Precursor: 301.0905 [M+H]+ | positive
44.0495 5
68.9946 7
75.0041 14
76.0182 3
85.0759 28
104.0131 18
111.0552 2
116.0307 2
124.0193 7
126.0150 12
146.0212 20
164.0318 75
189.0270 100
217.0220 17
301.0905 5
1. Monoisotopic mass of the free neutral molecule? 300.0834
2. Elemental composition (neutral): C12H11F3N4O2
3. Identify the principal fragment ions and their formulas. 217.0220 C8H4F3N2O2+, 189.0270 C7H4F3N2O+, 146.0212 C6H3F3N+, 104.0131 C6H2NO+, 85.0759 C4H9N2+
4. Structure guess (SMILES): CN(CCC#N)C(=O)C(=O)Nc1cc(C(F)(F)F)ccn1
5. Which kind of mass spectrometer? Orbitrap ID-X, MSn scans merged into one pseudo-MS2
6. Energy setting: merged NCE 20/30/40/60
